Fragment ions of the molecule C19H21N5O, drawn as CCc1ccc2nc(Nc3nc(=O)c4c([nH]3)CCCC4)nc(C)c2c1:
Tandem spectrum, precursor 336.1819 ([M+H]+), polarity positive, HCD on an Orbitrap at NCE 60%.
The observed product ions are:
	91.0541 (16) C7H7+
	124.0755 (40)
	149.0708 (19) C8H9N2O+
	171.0917 (12) C11H11N2+
	188.1181 (80) C11H14N3+
	189.1021 (52)
	213.1135 (100)
	214.0974 (20)
	291.1604 (21)
	294.1603 (11)
	336.1816 (48) C19H22N5O+
